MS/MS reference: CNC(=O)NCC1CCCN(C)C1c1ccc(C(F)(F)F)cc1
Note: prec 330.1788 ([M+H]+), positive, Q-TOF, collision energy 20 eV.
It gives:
- s, >30%: 330.1792 [C16H23F3N3O+] / 299.1374 [C15H18F3N2O+] / 244.1313 [C13H17F3N+]
- m, 5-30%: 273.1585 [C14H20F3N2+] / 256.1317 [C14H17F3N+] / 242.1160 [C13H15F3N+]
